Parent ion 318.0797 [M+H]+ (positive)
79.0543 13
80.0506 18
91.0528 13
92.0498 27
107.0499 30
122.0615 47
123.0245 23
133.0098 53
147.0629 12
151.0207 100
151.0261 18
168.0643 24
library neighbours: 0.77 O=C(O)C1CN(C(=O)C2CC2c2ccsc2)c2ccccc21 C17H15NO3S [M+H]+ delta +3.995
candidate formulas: C16H15NO4S (+0.8 ppm), C17H8FN5O (+3.6 ppm), C10H18Cl2FN3O3 (+4.7 ppm), C13H19NO4S2 (-9.9 ppm); 57 CHNOPSFCl formulas within 10 ppm
formula: C16H15NO4S
groups: carboxylic acid, amide, benzene ring, thiophene
smiles: O=C(O)COc1cccc(NC(=O)C2CC2c2ccsc2)c1
instrument: Bruker timsTOF Pro 2
collision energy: 20/40/60 eV combined
ccs: 241.0
